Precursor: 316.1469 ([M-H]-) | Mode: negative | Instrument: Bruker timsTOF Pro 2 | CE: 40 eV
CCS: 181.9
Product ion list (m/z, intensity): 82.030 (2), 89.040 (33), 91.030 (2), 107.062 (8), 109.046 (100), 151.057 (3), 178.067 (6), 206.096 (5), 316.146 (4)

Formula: C17H20FN3O2
Smiles: Cc1ccc(C(=O)NC2CCOC(c3cnn(C)c3)C2)cc1F
